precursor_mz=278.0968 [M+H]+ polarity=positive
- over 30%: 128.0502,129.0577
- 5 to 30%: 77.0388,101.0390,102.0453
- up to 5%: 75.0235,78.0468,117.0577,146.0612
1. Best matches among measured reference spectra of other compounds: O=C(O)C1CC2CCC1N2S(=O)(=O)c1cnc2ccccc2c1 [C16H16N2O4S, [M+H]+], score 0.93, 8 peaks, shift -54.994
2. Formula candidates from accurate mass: C8H18F3N3S2 (+0.4 ppm), C13H12F5N (+1.9 ppm), C13H15N3O2S (+3.7 ppm), C10H14ClF2N5 (-3.8 ppm); 32 CHNOPSFCl formulas within 10 ppm
3. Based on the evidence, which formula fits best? C13H15N3O2S
4. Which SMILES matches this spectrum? NC1CCN(S(=O)(=O)c2cccc3ncccc23)C1
5. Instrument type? Bruker timsTOF Pro 2
6. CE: 60 eV
